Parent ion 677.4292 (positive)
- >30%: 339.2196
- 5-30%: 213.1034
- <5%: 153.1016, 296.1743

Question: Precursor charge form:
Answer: [2M+H]+
Question: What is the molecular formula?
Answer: C20H26N4O
Question: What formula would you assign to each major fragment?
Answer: 339.2196 C20H27N4O+; 213.1034 C13H13N2O+; 153.1016 C8H13N2O+
Question: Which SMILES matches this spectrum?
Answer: Cc1cc(C(=O)N2CCC3(CN(C)C3)C2)c(C)n1Cc1ccncc1
Question: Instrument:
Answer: Bruker timsTOF Pro 2
Question: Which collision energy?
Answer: 40 eV
Question: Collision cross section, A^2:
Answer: 273.3
